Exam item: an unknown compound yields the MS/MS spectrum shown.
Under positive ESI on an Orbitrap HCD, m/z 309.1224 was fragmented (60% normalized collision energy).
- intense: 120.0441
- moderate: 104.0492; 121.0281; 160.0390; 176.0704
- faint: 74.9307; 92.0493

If [M+H]+ is correct, the neutral compound is 309.1224 - 1.0073 = 308.1151 Da.
Mass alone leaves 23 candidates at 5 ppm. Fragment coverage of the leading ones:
C12H17N6O2P +0.2 ppm, 98%
C8H14F2N8O3 -1.8 ppm, 98%
C18H16N2O3 -3.1 ppm, 98%
Coverage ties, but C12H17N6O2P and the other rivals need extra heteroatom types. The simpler C18H16N2O3 is right (-3.1 ppm; RDBE 12).
What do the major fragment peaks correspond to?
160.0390 C9H6NO2+, loss of C9H11NO
120.0441 C7H6NO+, loss of C11H11NO2
104.0492 C7H6N+, loss of C11H11NO3
92.0493 C6H6N+, loss of C12H11NO3
Q: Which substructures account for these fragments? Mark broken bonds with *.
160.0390 *c1nc2c(C)cccc2c(=O)o1
120.0441 *C(=O)Nc1ccc(*)cc1
92.0493 *Nc1ccc(*)cc1
Our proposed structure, CCC(=O)Nc1ccc(-c2nc3c(C)cccc3c(=O)o2)cc1, matches the formula C18H16N2O3.
